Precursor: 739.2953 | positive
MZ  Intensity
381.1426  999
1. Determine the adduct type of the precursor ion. [2M+Na]+
2. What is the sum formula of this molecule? C19H22N2O5
3. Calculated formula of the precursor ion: C38H44N4NaO10+
4. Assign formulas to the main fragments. 381.1426 C19H22N2NaO5+
5. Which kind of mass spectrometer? Bruker timsTOF Pro 2
6. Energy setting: 40 eV
7. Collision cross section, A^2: 250.7
